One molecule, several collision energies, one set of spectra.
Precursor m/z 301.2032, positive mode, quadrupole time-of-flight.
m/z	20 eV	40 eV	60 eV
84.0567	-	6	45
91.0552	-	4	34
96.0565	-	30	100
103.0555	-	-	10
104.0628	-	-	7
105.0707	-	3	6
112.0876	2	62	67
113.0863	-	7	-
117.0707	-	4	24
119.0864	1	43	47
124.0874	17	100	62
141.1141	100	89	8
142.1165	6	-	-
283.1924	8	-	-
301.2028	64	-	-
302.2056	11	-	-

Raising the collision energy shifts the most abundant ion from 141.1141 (C6H13N4+) to 96.0565 (C4H6N3+).
Which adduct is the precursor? [M+H]+
Write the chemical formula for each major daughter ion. 141.1141 C6H13N4+; 124.0874 C6H10N3+; 119.0864 C9H11+; 117.0707 C9H9+; 112.0876 C5H10N3+; 103.0555 C8H7+; 96.0565 C4H6N3+; 91.0552 C7H7+
Anyone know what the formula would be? C17H24N4O
Which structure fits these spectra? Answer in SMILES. CCn1cnnc1CCNC(=O)CC(C)c1ccccc1C
What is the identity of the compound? N-[2-(4-ethyl-4H-1,2,4-triazol-3-yl)ethyl]-3-(2-methylphenyl)butanamide
